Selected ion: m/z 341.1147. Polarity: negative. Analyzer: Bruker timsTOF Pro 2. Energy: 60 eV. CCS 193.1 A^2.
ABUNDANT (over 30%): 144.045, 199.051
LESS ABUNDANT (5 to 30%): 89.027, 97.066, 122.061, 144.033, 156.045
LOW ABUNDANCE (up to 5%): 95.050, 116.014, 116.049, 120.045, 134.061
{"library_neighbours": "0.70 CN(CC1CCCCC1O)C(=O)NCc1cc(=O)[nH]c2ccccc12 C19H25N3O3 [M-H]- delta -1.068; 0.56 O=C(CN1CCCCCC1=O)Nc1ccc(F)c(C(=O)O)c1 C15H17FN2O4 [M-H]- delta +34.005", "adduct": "[M-H]-", "formula": "C18H18N2O5", "fragments": "199.051 C11H7N2O2-; 156.045 C10H6NO-; 144.045 C9H6NO-; 122.061 C7H8NO-; 89.027 C6H3N-", "rdbe": "11", "name": "2-(2,3-dihydro-1-benzofuran-5-yl)-2-[(4,5,6,7-tetrahydro-1,2-benzoxazol-3-yl)formamido]acetic acid", "smiles": "O=C(NC(C(=O)O)c1ccc2c(c1)CCO2)c1noc2c1CCCC2"}
